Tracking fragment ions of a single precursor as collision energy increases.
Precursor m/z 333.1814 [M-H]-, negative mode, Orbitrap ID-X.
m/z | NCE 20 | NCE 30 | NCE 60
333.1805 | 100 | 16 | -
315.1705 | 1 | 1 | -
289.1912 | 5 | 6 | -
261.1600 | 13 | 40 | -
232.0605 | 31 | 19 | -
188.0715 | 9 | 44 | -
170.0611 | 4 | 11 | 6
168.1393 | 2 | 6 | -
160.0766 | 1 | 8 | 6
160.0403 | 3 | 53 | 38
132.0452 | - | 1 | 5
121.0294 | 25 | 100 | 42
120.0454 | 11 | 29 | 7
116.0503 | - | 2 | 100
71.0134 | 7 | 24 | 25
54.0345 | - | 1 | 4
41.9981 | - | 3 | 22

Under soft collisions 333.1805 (C18H25N2O4-) leads; under hard collisions 116.0503 (C8H6N-) leads.
Question: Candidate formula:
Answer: C18H26N2O4
Question: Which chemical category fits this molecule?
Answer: Amino acids, peptides, and analogues
Question: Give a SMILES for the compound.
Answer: CCCN(CCC)C(=O)C(CCC(=O)O)NC(=O)c1ccccc1
Question: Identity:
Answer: proglumide
